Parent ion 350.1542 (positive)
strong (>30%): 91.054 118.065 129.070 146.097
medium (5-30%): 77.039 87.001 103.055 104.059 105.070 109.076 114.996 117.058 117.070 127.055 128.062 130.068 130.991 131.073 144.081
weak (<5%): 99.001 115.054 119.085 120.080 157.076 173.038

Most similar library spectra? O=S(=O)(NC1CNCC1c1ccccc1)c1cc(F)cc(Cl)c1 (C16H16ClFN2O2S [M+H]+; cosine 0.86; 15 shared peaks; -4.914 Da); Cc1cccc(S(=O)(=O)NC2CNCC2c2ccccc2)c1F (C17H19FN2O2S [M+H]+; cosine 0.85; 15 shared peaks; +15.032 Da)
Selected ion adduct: [M+H]+
Provide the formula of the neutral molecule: C17H23N3O3S
Elemental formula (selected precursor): C17H24N3O3S+
Major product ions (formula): 146.097 C10H12N+, 129.070 C10H9+, 128.062 C10H8+, 118.065 C8H8N+, 91.054 C7H7+
Structure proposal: CC1COC(c2ccccc2)CN1S(=O)(=O)c1cn(C(C)C)cn1
Instrument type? Bruker timsTOF Pro 2
Energy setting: 60 eV
Collision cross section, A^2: 174.9
